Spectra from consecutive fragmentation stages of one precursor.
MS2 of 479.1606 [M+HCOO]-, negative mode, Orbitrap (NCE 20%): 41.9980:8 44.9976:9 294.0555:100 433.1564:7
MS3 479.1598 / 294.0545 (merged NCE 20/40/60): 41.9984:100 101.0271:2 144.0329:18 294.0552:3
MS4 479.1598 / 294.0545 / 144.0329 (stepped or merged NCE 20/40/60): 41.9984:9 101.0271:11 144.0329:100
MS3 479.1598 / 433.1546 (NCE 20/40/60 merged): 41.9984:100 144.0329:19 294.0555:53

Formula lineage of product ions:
C21H27N4O7S-, minus C9H15NO3 gives C12H12N3O4S-
C21H27N4O7S-, minus CH2O2 gives C20H25N4O5S-
FORMULA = C20H26N4O5S
SMILES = CC1CCC(NC(=O)c2nnc(-c3ccc(S(=O)(=O)N4CCOCC4)cc3)o2)CC1
NAME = N-(4-METHYLCYCLOHEXYL)-5-[4-(MORPHOLINE-4-SULFONYL)PHENYL]-1,3,4-OXADIAZOLE-2-CARBOXAMIDE
